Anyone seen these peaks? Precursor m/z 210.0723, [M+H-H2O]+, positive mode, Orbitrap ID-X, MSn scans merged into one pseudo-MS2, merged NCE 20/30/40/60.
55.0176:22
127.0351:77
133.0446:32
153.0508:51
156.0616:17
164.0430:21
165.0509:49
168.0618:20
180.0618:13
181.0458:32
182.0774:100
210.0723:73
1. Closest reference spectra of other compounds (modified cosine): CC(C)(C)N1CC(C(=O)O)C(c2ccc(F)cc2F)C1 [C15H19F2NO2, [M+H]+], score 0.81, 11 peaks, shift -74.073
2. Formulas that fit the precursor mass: C11H11F2NO2 (-0.9 ppm), C6H17N3O2S2 (-2.8 ppm), C6H12ClF2N5 (+2.9 ppm), C14H10FNO (+4.2 ppm); 6 CHNOPSFCl formulas within 5 ppm
3. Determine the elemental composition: C11H11F2NO2
4. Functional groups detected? carboxylic acid; secondary amine; benzene ring; pyrrolidine; aryl fluoride
5. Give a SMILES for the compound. O=C(O)C1CNCC1c1ccc(F)cc1F
6. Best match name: (3S,4R)-4-(2,4-DIFLUOROPHENYL)PYRROLIDINE-3-CARBOXYLIC ACID
